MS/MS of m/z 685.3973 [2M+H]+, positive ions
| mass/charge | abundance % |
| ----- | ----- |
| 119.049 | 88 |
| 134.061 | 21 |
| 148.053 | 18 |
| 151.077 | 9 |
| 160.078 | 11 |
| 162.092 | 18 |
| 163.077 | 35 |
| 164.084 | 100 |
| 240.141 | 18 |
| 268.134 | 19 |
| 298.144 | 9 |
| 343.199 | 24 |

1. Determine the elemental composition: C20H26N2O3
2. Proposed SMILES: COc1ccc(CCNC(=O)c2ccc(CN(C)C)cc2)cc1OC
3. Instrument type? Bruker timsTOF Pro 2
4. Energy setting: 60 eV
5. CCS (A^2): 251.8
